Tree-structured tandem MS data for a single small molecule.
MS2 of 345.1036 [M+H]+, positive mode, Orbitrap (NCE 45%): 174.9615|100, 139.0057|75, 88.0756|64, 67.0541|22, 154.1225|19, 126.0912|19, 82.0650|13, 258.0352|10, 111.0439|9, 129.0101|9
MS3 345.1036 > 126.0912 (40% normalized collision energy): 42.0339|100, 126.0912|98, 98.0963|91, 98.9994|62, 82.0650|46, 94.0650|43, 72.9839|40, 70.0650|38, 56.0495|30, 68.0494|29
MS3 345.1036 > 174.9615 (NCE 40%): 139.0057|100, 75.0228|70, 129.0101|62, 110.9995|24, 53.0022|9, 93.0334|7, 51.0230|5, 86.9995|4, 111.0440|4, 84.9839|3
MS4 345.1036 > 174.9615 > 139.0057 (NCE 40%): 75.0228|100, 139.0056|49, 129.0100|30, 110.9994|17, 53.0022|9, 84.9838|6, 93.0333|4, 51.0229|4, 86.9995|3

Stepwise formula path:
C15H22ClN2O3S+ -(C8H10ClNO2S)-> C7H12NO+
C15H22ClN2O3S+ -(C9H18N2O)-> C6H4ClO2S+
{"formula": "C15H21ClN2O3S", "smiles": "C1CCC1(CNS(=O)(=O)c1ccccc1Cl)N1CCOCC1"}
